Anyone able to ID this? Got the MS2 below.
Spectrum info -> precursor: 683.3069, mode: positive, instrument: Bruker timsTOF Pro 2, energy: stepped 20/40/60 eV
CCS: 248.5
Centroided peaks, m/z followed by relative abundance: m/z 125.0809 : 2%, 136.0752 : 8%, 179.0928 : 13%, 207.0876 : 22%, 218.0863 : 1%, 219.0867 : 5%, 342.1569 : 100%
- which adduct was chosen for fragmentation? [2M+H]+
- What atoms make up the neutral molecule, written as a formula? C17H19N5O3
- Proposed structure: COc1ccc(N2CC(C(=O)Nc3nncn3C3CC3)CC2=O)cc1
